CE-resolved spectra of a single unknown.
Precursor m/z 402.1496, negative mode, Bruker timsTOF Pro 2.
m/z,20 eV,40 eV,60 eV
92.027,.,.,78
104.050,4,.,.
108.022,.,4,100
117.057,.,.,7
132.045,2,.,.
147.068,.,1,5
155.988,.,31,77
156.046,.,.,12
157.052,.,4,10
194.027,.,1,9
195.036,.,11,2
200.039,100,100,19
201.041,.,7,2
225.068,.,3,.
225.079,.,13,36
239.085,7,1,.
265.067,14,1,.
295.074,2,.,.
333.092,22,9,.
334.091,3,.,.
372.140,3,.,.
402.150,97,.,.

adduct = [M-H]-
fragments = 333.092 C16H17N2O4S-; 195.036 C9H9NO2S-
formula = C20H25N3O4S
smiles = CN(C)S(=O)(=O)c1ccc(N2CCOCC2)c(C(=O)NCc2ccccc2)c1
